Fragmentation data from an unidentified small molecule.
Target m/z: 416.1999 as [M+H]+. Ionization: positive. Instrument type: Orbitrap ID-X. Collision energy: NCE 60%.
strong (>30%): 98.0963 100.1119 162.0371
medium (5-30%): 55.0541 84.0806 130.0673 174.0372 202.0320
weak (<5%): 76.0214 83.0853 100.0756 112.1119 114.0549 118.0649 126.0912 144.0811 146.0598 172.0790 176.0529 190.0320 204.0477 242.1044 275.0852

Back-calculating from [M+H]+, 416.1999 - 1.0073 yields a neutral mass of 415.1926 Da.
52 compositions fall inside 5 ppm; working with C22H29N3O3S (-0.8 ppm; RDBE 10).
Explaining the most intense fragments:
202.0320 C11H8NOS+, loss of C11H22N2O2
174.0372 C10H8NS+, loss of C12H22N2O3
162.0371 C9H8NS+, loss of C13H22N2O3
100.1119 C6H14N+, loss of C16H16N2O3S
98.0963 C6H12N+, loss of C16H18N2O3S
84.0806 C5H10N+, loss of C17H20N2O3S
55.0541 C4H7+, loss of C18H23N3O3S
Substructures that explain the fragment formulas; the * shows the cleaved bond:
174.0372 *CSc1cn(C*)c2ccccc12
100.1119 *N1CCCCCC1
98.0963 *N1CCCCCC1
Verdict: O=C(CSc1cn(CC(=O)N2CCOCC2)c2ccccc12)N1CCCCCC1 (formula C22H29N3O3S).
